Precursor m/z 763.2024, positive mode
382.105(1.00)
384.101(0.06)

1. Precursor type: [2M+H]+
2. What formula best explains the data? C14H18F3N3O4S
3. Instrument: Bruker timsTOF Pro 2
4. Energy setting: 20 eV
5. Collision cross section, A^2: 254.2
